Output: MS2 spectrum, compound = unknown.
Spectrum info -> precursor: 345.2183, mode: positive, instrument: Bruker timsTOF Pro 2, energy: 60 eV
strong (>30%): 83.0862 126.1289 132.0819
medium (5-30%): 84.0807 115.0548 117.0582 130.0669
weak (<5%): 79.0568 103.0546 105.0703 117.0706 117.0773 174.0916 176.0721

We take [M+H]+, so the intact neutral weighs 345.2183 - 1.0073 = 344.2110 Da.
Tolerance 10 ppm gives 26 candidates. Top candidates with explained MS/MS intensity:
C20H28N2O3 +3.0 ppm, 99%
C18H25FN6 -4.2 ppm, 99%
C13H25FN8O2 +7.5 ppm, 97%
C15H26F2N6O -7.5 ppm, 96%
Fragments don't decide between C20H28N2O3 and C18H25FN6 here. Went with C20H28N2O3 (+3.0 ppm, RDBE 8).
Explained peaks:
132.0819 C9H10N+, loss of C11H19NO3
130.0669 C9H8N+, loss of C11H21NO3
126.1289 C8H16N+, loss of C12H13NO3
117.0706 C9H9+, loss of C11H20N2O3
117.0582 C8H7N+, loss of C12H22NO3
115.0548 C9H7+, loss of C11H22N2O3
105.0703 C8H9+, loss of C12H20N2O3
84.0807 C5H10N+, loss of C15H19NO3
83.0862 C6H11+, loss of C14H18N2O3
Fragmentation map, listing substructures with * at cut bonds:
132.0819 *C1CN(*)Cc2ccccc21
130.0669 *C1CN(*)Cc2ccccc21
126.1289 *CN(C)C1CCCCC1
83.0862 *C1CCCCC1
These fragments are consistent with 2-{3-[cyclohexyl(methyl)amino]propanoyl}-1,2,3,4-tetrahydroisoquinoline-4-carboxylic acid, C20H28N2O3 (CN(CCC(=O)N1Cc2ccccc2C(C(=O)O)C1)C1CCCCC1).
